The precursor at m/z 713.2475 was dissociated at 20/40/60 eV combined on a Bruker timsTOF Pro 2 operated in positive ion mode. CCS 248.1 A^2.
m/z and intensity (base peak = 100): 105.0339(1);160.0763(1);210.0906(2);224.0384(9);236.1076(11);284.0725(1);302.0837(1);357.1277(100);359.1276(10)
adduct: [2M+H]+
formula: C19H20N2O3S
fragments: 236.1076 C16H14NO+; 224.0384 C10H10NO3S+
smiles: O=C(c1cccc(S(=O)(=O)NC2CC2)c1)N1CCc2ccccc2C1
